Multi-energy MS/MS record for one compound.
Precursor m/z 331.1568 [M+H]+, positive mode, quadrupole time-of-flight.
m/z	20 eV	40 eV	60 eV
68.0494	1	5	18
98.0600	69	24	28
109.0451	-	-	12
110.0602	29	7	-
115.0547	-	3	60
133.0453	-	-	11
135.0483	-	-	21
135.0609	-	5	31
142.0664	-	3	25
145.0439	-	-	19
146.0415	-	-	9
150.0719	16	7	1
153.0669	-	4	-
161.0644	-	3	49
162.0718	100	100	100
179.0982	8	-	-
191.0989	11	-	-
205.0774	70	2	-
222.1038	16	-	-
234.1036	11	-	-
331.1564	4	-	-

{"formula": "C17H19FN4O2", "smiles": "C(CNC(=O)NCc1c(C)noc1C)c1c[nH]c2cc(F)ccc12"}
